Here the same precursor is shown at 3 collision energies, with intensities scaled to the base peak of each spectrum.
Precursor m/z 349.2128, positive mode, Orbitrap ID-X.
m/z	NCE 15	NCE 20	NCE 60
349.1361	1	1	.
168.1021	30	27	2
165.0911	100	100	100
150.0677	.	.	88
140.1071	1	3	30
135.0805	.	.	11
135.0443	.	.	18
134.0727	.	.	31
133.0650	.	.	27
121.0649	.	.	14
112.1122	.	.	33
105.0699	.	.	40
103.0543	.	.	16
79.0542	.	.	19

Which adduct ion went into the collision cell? [M+H]+
What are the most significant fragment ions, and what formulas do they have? 168.1021 C9H14NO2+; 165.0911 C10H13O2+; 150.0677 C9H10O2+; 140.1071 C8H14NO+; 135.0805 C9H11O+; 135.0443 C8H7O2+; 134.0727 C9H10O+; 133.0650 C9H9O+
MolecularFormula: C19H28N2O4
Connectivity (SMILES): COc1ccc(C(C)NC(=O)CN2CCCCCCC2=O)cc1OC
